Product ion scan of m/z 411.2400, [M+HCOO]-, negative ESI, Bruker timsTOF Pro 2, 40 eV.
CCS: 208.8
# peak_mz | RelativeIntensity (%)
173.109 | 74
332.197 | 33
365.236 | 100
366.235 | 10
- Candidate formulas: C18H35FO6 (+0.1 ppm), C22H30N4O (-0.4 ppm), C22H35FOS (+6.9 ppm), C19H33F3O3 (+9.9 ppm); 27 CHNOPSFCl formulas within 10 ppm
- Best-fit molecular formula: C22H30N4O
- formula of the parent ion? C23H31N4O3-
- Fragmentation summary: 365.236 C22H29N4O-, 173.109 C11H13N2-
- Total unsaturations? 10
- Structure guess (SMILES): Cc1cccc(C(C)NC(=O)NCC2CCN(c3ccncc3)CC2)c1C
